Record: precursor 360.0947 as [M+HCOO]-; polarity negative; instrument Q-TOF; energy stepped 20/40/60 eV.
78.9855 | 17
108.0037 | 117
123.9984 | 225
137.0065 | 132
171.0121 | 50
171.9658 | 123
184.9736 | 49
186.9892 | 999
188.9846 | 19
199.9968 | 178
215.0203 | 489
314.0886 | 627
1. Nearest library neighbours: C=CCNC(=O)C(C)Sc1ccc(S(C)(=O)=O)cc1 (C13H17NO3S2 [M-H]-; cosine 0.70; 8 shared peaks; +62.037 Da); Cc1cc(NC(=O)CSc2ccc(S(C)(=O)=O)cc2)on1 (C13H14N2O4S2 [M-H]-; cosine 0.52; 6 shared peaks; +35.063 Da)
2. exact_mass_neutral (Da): 315.0963
3. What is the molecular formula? C14H21NO3S2
4. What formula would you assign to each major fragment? 314.0886 C14H20NO3S2-, 215.0203 C9H11O2S2-, 186.9892 C7H7O2S2-, 137.0065 C7H5OS-, 123.9984 C6H4OS-
5. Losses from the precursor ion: CH2O2 (formic acid from the adduct) to 314.0886
6. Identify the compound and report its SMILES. O=C(NC(C)(C)C)C(C)Sc1ccc(S(C)(=O)=O)cc1
